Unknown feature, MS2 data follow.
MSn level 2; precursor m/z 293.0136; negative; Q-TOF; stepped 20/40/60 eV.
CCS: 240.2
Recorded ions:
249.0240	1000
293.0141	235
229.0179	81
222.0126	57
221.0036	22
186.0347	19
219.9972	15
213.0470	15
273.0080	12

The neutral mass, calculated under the [M-H]- assumption, is 293.0136 + 1.0073 = 294.0209 Da.
Within 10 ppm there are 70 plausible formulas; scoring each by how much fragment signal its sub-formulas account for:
C13H8ClFN2O3 +0.4 ppm, 100%
C5H10Cl2F2N6O2 -0.5 ppm, 100%
C12H8FN2O4P +1.0 ppm, 100%
C9H9F2N2O5P -2.9 ppm, 100%
C10H9ClF2N2O4 -3.5 ppm, 100%
Coverage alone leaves C13H8ClFN2O3 and C5H10Cl2F2N6O2 tied. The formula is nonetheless C13H8ClFN2O3 (+0.4 ppm, RDBE 10).
The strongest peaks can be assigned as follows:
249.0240 C12H7ClFN2O-, loss of carbon dioxide (CO2)
229.0179 C12H6ClN2O-, loss of CHFO2
Annotated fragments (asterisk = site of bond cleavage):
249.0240 *c1ccc(F)c(NC(=O)c2ccc(Cl)cn2)c1
229.0179 *c1ccc(*)c(NC(=O)c2ccc(Cl)cn2)c1
The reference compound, c1(NC(=O)c2ccc(Cl)cn2)cc(C(=O)O)ccc1F, has the formula C13H8ClFN2O3.
